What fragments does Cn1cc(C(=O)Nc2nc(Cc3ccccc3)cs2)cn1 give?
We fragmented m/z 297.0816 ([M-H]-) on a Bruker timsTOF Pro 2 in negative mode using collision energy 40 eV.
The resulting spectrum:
81.046 16 C4H5N2-
97.995 81 C3H2N2S-
106.042 11 C5H4N3-
141.046 5
146.020 16
147.027 7
149.047 100
188.040 17 C10H8N2S-
189.051 8 C10H9N2S-
